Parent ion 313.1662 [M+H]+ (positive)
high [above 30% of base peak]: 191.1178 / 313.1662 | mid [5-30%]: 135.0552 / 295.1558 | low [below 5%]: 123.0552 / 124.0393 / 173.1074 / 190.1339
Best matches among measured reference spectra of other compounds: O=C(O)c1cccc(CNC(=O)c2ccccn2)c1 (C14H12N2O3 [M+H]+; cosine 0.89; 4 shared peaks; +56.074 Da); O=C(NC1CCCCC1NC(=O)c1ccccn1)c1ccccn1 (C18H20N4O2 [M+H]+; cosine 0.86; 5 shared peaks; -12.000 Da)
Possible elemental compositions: C17H20N4O2 (+1.0 ppm), C14H29FO2S2 (-1.2 ppm), C12H21ClN8 (+3.7 ppm); 15 CHNOPSFCl formulas within 5 ppm
Candidate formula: C17H20N4O2
Which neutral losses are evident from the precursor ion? H2O (water) to 295.1558
Compound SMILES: O=C(NCCCCCNC(=O)c1ccccn1)c1ccccn1
Instrument: Orbitrap ID-X
Collision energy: NCE 20%
